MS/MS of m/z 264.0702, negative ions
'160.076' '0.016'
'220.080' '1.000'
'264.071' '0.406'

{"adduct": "[M-H]-", "candidate_formulas": "C11H9F2N5O (-0.2 ppm), C7H14F3NO6 (+0.6 ppm), C13H15NO3S (+0.8 ppm), C8H16ClN5OS (+4.0 ppm), C8H15F4NO2S (+5.7 ppm); 21 CHNOPSFCl formulas within 10 ppm", "formula": "C13H15NO3S", "fragments": "220.080 C12H14NOS-", "rdbe": "7", "smiles": "O=C(O)c1ccc(C(=O)N2CCCSCC2)cc1", "instrument": "Bruker timsTOF Pro 2", "collision_energy": "20 eV", "ccs": "169.3"}
